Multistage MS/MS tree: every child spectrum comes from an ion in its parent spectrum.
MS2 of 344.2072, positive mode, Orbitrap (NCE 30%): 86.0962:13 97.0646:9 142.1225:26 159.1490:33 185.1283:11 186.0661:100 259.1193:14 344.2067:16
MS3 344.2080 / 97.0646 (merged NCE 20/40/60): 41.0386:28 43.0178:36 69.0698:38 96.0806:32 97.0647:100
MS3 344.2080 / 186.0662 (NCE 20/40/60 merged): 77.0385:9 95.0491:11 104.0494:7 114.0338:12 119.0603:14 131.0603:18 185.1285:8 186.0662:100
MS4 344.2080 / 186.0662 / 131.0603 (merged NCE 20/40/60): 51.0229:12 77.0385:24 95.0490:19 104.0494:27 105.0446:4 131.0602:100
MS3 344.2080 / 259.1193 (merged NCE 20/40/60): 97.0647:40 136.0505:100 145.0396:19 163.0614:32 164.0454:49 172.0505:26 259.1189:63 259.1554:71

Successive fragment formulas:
C18H26N5O2+, minus C12H17N5O gives C6H9O+
C18H26N5O2+, minus C8H18N2O gives C10H8N3O+, minus C2HNO gives C8H7N2+
{"adduct": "[M+H]+", "formula": "C18H25N5O2", "smiles": "COCCN1CCC(NC(=O)c2cnn(-c3ccccc3)c2N)CC1"}
